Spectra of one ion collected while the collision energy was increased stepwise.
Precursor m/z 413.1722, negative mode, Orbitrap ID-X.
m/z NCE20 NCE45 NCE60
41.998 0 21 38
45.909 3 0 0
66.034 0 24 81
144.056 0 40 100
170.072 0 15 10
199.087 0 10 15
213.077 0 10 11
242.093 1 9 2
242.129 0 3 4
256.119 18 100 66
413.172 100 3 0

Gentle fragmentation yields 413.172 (C23H21N6O2-) as the main ion, while stronger fragmentation makes 144.056 (C8H6N3-) the main ion.
1. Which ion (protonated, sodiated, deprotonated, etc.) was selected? [M-H]-
2. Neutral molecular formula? C23H22N6O2
3. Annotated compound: 2-(1H-INDOL-3-YL)-1-{4-[5-(PYRIDIN-4-YL)-1H-PYRAZOLE-3-CARBONYL]PIPERAZIN-1-YL}ETHAN-1-ONE
4. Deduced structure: O=C(Cc1c[nH]c2ccccc12)N1CCN(C(=O)c2cc(-c3ccncc3)n[nH]2)CC1
